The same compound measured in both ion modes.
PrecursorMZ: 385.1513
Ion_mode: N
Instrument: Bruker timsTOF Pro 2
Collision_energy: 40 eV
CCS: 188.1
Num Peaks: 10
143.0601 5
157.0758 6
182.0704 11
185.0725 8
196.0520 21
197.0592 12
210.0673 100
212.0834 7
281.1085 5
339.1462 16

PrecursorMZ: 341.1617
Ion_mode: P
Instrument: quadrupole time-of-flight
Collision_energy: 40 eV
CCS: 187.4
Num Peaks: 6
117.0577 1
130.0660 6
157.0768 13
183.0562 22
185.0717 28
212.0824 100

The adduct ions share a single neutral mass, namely 340.1531 from 385.1513 as [M+HCOO]-; 340.1544 from 341.1617 as [M+H]+.
Q: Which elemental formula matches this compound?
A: C18H20N4O3
Q: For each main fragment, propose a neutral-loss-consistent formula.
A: from the [M+H]+ precursor, 212.0824 C12H10N3O+; 185.0717 C11H9N2O+; 183.0562 C11H7N2O+; 157.0768 C10H9N2+
Q: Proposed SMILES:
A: O=C(CN1Cc2c(cnn2-c2ccccc2)C1=O)NC1CC(CO)C1
